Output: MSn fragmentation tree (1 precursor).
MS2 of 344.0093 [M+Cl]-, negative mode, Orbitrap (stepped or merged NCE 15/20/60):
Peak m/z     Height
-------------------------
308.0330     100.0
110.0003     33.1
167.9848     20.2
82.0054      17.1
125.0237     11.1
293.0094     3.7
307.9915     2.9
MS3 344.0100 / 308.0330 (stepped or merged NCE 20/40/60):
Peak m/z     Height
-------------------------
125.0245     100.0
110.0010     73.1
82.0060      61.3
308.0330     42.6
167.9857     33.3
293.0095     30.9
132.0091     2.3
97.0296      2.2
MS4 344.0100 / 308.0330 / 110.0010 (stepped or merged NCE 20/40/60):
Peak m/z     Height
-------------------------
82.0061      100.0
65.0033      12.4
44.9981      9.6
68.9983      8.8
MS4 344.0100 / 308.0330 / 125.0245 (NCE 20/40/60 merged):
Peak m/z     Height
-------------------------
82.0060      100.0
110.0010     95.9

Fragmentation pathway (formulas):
C14H12Cl2NO5-, minus ClH gives C14H11ClNO5-, minus C8H6ClNO2 gives C6H5O3-
Q: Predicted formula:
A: C14H12ClNO5
Q: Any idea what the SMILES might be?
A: COc1ccc(NC(=O)c2cc(=O)c(OC)co2)cc1Cl
